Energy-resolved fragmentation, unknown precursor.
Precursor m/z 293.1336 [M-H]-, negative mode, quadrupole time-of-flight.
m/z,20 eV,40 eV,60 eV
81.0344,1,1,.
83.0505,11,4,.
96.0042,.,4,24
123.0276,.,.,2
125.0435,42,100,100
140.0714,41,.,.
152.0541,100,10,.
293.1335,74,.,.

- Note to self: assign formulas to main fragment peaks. 152.0541 C8H10NS-; 140.0714 C7H10NO2-; 96.0042 C5H4S-; 83.0505 C5H7O-
- Composition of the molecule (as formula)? C15H22N2O2S
- Which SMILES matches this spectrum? O=C(NCC(CO)C1CC1)c1scnc1C1CCCC1
